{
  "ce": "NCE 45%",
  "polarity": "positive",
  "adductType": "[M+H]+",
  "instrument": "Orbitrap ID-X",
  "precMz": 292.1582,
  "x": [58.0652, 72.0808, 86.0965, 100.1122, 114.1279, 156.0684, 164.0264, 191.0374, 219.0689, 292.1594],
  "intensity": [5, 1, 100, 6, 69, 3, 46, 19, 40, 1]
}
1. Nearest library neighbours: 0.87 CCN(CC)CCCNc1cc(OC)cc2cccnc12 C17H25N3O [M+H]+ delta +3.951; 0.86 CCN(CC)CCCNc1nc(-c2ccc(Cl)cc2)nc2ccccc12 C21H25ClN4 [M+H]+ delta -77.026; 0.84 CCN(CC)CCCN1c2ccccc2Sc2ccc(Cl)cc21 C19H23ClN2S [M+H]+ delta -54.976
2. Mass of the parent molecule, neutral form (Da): 291.1502
3. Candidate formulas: C11H19F2N5O2 (+0.8 ppm), C13H23ClFN3O (-1.5 ppm), C13H25NO4S (+1.7 ppm), C16H22ClN3 (+2.4 ppm), C15H27Cl2N (-3.9 ppm); 10 CHNOPSFCl formulas within 5 ppm
4. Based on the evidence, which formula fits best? C16H22ClN3
5. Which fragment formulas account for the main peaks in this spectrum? 219.0689 C12H12ClN2+, 191.0374 C10H8ClN2+, 164.0264 C9H7ClN+, 114.1279 C7H16N+, 100.1122 C6H14N+, 86.0965 C5H12N+, 58.0652 C3H8N+
6. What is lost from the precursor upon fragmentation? C4H11N (diethylamine) to 219.0689
7. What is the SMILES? CCN(CC)CCCNc1ccnc2cc(Cl)ccc12
8. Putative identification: AQ-13 free base
